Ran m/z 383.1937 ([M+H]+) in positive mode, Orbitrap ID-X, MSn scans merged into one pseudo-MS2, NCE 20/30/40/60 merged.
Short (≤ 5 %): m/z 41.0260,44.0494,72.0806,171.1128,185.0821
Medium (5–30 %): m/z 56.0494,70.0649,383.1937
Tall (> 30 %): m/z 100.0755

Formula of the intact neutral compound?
C18H22N8O2
Annotation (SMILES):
O=C(CN1CCOCC1)N1CCN(c2nc3ccccc3n3nnnc23)CC1
